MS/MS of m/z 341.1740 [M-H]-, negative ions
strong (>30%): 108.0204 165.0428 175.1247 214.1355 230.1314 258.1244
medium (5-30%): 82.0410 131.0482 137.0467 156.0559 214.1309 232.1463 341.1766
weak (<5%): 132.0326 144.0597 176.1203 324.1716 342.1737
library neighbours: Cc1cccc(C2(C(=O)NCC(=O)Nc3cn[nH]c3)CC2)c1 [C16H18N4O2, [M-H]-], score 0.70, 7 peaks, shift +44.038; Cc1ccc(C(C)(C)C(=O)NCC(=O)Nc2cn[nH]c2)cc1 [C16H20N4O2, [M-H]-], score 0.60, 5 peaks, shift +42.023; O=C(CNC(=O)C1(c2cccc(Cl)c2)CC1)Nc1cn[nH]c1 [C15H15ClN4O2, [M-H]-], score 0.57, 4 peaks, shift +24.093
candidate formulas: C15H27N4O3P (-2.3 ppm), C17H22N6O2 (+2.5 ppm), C16H29F3O2S (-8.1 ppm), C12H20F2N10 (-8.1 ppm), C22H22N4 (-9.3 ppm); 46 CHNOPSFCl formulas within 10 ppm
formula: C17H22N6O2
fragments: 258.1244 C14H16N3O2-; 230.1314 C13H16N3O-; 214.1355 C13H16N3-; 175.1247 C11H15N2-; 165.0428 C6H5N4O2-; 137.0467 C5H5N4O-; 108.0204 C4H2N3O-; 82.0410 C3H4N3-
smiles: CC1CCN(c2ccc(C(=O)NCC(=O)Nc3cn[nH]c3)cn2)CC1
instrument: Bruker timsTOF Pro 2
collision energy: 40 eV
ccs: 196.8
